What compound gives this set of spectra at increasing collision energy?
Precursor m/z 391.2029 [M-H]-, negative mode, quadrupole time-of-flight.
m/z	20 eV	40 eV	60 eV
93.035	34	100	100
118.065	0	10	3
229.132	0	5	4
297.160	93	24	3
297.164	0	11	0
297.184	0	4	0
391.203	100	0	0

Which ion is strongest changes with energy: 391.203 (C24H27N2O3-) at the low end, 93.035 (C6H5O-) at the high end.
{"fragments": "297.160 C18H21N2O2-, 93.035 C6H5O-", "formula": "C24H28N2O3", "smiles": "O=C(NCc1ccc(COc2ccccc2)cc1)C1CCN(C(=O)C2CC2)CC1"}
